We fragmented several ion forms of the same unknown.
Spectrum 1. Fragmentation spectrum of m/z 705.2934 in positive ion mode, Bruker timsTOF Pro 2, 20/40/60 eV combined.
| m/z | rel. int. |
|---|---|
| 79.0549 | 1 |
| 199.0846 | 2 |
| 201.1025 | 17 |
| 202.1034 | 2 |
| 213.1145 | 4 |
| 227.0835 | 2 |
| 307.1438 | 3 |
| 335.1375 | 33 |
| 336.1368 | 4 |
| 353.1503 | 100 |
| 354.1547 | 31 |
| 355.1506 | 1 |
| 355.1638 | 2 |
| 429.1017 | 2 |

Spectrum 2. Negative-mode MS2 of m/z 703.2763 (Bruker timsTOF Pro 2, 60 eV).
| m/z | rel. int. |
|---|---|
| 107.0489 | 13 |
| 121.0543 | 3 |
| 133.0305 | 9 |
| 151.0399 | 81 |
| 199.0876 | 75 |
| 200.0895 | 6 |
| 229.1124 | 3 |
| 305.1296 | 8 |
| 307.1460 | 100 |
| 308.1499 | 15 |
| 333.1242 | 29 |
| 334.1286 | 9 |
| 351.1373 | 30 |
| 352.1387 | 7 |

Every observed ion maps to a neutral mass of 352.1431 from 705.2934 as [2M+H]+, 352.1418 from 703.2763 as [2M-H]-.
formula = C20H20N2O4
fragments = from the [2M+H]+ precursor, 353.1503 C20H21N2O4+; 335.1375 C20H19N2O3+; 307.1438 C19H19N2O2+; 201.1025 C12H13N2O+
smiles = Cc1cc(NC(=O)C2CC=CCC2C(=O)O)ccc1Oc1cccnc1
